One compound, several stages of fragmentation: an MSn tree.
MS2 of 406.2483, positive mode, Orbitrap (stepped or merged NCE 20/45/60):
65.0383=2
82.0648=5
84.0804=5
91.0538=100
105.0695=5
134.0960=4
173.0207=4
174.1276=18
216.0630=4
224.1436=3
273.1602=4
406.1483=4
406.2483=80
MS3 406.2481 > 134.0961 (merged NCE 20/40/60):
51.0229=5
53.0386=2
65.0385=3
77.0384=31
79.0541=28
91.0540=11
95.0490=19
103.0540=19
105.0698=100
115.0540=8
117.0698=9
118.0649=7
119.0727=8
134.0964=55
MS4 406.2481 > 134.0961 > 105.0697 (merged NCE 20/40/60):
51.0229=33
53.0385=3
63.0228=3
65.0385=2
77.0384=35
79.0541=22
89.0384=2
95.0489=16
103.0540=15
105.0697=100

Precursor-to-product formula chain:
C25H32N3O2+ -(C16H20N2O2)-> C9H12N+ -(CH3N)-> C8H9+
In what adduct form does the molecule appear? [M+H]+. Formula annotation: C25H31N3O2. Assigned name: N-(1-BENZYLPIPERIDIN-4-YL)-5-OXO-1-(2-PHENYLETHYL)PYRROLIDINE-3-CARBOXAMIDE. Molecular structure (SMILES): O=C(NC1CCN(Cc2ccccc2)CC1)C1CC(=O)N(CCc2ccccc2)C1.
